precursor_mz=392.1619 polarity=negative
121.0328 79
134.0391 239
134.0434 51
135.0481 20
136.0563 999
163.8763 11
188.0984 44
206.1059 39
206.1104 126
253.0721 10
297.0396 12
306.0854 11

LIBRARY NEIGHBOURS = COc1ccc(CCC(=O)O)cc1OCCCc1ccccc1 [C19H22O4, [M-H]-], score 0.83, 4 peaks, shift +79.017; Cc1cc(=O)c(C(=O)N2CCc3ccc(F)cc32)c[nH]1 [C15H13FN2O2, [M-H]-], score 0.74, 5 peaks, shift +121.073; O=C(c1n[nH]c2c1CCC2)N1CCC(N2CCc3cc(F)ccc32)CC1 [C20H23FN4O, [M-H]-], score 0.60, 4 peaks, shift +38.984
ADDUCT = [M+HCOO]-
NEUTRAL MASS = 347.1621
CANDIDATE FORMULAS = C12H27ClFN3O5 (+3.9 ppm), C16H21F4N3O (+4.7 ppm), C16H27FNO4P (-7.1 ppm), C13H22FN5O5 (+9.2 ppm), C16H19F2N7 (-9.5 ppm); 51 CHNOPSFCl formulas within 10 ppm
FORMULA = C16H21F4N3O
FRAGMENTS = 136.0563 C8H7FN-
NAME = 3-[1-(2,2-difluoroethyl)piperidin-4-yl]-1-[2-(2,4-difluorophenyl)ethyl]urea
SMILES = O=C(NCCc1ccc(F)cc1F)NC1CCN(CC(F)F)CC1
INSTRUMENT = Bruker timsTOF Pro 2
COLLISION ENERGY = 40 eV
CCS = 188.2
